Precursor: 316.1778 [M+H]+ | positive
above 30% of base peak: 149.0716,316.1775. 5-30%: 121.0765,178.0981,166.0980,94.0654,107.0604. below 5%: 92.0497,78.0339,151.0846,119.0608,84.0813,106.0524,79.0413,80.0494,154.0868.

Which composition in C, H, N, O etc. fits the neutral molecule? C16H21N5O2
Which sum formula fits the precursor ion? C16H22N5O2+
Inferred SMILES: CN(C)c1ccncc1C(=O)NCC1CCOC1c1cn[nH]c1
Record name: 4-(dimethylamino)-N-{[(2S,3R)-2-(1H-pyrazol-4-yl)oxolan-3-yl]methyl}pyridine-3-carboxamide
MS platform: Bruker timsTOF Pro 2
Energy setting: stepped 20/40/60 eV
CCS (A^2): 173.6
